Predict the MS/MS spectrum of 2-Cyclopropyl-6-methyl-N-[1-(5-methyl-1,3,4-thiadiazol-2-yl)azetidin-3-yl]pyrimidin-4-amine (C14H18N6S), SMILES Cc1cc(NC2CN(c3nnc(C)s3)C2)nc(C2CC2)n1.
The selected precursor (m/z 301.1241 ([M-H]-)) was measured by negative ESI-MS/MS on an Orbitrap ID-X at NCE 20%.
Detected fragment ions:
301.1241 100 C14H17N6S-
99.0017 44 C3H3N2S-
174.1030 19 C10H12N3-
148.0873 16 C8H10N3-
228.1253 9
114.0126 9 C3H4N3S-
140.0283 7 C5H6N3S-
57.9752 4
